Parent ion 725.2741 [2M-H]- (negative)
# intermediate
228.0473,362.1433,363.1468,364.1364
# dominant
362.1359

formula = C16H16F3N7
instrument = Bruker timsTOF Pro 2
collision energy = stepped 20/40/60 eV
ccs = 268.7
